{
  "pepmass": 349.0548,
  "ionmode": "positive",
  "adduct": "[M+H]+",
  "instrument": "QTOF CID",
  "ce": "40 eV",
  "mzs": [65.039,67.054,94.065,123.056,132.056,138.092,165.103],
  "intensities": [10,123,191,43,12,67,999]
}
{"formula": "C16H17BrN2O2", "smiles": "N#CC1(C(=O)N2CCOc3ccc(Br)cc3C2)CCCC1"}
